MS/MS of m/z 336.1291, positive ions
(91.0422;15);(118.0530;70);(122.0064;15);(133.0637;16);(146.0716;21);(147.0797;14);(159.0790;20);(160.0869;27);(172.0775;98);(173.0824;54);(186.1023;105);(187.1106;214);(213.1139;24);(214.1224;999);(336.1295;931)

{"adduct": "[M+H]+", "neutral_mass": "335.1205", "formula": "C18H17N5S", "fragments": "214.1224 C12H14N4+, 187.1106 C11H13N3+, 186.1023 C11H12N3+", "smiles": "n1nc(-c2ccc(NCc3cc(C#N)cs3)cc2)n2c1CCCC2", "instrument": "Bruker timsTOF Pro 2", "collision_energy": "20/40/60 eV combined"}
